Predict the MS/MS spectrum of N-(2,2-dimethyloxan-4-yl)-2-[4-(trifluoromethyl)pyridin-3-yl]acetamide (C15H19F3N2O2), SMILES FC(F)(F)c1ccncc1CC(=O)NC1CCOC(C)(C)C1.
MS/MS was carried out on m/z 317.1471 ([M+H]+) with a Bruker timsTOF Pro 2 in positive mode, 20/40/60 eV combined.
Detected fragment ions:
> 30 %: m/z 95.0864 [C7H11+] 160.0375 [C7H5F3N+] 161.0455 [C7H6F3N+] 188.0326 [C8H5F3NO+] 205.0588 [C8H8F3N2O+] 261.0852 [C11H12F3N2O2+] 317.1477 [C15H20F3N2O2+]
5–30 %: m/z 113.0969 [C7H13O+]
